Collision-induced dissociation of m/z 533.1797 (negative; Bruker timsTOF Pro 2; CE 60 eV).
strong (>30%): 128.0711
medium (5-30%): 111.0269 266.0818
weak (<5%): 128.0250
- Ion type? [2M-H]-
- Deduce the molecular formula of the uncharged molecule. C13H17NO3S
- Top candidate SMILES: CC(C(=O)N1CCC(C)(C(=O)O)C1)c1cccs1
